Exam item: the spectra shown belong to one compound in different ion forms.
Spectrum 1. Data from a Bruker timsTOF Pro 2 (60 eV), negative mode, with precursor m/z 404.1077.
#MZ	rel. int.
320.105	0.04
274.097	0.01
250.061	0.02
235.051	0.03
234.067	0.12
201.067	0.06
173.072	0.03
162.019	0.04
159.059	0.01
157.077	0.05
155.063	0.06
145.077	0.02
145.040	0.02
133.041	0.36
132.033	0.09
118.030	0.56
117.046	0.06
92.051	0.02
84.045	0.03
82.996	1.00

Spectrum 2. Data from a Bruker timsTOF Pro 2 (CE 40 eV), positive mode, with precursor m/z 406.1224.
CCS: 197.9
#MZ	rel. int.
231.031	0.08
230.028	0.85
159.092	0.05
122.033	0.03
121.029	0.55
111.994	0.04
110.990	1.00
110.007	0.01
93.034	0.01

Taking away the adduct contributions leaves 405.1150 from 404.1077 as [M-H]-; 405.1151 from 406.1224 as [M+H]+.
What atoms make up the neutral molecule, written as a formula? C22H19N3O3S. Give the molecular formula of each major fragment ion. from the [M-H]- precursor, 234.067 C14H8N3O-, 133.041 C7H5N2O-, 132.033 C7H4N2O-, 118.030 C7H4NO-, 82.996 C4H3S-. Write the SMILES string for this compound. O=C(Nc1ccccc1N1CCCC1=O)c1ccc(NC(=O)c2cccs2)cc1.
